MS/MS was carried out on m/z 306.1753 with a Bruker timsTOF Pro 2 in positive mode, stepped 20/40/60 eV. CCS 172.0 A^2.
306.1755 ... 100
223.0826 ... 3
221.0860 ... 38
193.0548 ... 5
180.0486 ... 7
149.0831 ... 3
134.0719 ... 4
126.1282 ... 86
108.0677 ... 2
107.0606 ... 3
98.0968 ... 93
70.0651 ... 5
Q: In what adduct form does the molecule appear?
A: [M+H]+
Q: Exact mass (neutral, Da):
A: 305.1674
Q: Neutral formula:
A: C15H23N5S
Q: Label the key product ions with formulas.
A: 221.0860 C10H13N4S+, 126.1282 C8H16N+, 98.0968 C6H12N+
Q: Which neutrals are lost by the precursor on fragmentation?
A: C5H11N (piperidine) to 221.0860
Q: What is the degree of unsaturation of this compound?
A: 7
Q: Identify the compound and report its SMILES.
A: C1CCCN(CCCSc2nnc3cc(C)nc(C)n23)C1
